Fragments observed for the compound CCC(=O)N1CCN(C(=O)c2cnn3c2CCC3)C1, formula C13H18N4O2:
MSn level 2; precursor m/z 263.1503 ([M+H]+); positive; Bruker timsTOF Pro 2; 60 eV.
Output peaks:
<pre>
- 80.051	260
- 107.025	31
- 107.061	101
- 109.040	32
- 135.056	1000
</pre>
Ion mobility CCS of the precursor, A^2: 164.1
